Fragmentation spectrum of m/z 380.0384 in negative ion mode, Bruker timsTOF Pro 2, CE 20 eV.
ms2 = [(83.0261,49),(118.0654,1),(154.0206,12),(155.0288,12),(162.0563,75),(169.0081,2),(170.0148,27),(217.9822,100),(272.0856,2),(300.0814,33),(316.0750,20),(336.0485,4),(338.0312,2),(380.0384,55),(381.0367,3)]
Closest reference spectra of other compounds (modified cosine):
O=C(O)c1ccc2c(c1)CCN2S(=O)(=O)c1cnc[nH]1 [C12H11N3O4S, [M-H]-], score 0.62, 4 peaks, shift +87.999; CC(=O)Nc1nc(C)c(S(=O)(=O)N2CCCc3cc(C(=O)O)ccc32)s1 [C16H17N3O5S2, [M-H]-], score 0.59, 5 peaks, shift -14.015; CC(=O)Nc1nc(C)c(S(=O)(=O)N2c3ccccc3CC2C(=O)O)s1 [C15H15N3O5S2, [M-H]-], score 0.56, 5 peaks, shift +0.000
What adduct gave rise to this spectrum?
[M-H]-
Which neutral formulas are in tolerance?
C15H15N3O5S2 (+1.0 ppm), C9H8F4N9O2P (-4.7 ppm), C11H21ClFNO6S2 (-6.8 ppm); 168 CHNOPSFCl formulas within 10 ppm
Which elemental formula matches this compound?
C15H15N3O5S2
Exercise: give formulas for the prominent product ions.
336.0485 C14H14N3O3S2-; 217.9822 C6H6N2O3S2-; 162.0563 C9H8NO2-; 155.0288 C6H7N2OS-; 154.0206 C6H6N2OS-
What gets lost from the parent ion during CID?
CO2 (carbon dioxide) to 336.0485
Structure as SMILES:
CC(=O)Nc1nc(C)c(S(=O)(=O)N2CCc3cccc(C(=O)O)c32)s1
